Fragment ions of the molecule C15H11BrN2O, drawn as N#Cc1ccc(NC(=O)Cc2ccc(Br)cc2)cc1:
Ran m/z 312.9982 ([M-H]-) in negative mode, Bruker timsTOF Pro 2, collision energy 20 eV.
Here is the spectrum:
312.9986 = 100 / 168.9657 = 58 / 78.9188 = 50 / 117.0465 = 12 / 194.9447 = 10
CCS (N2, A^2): 167.4
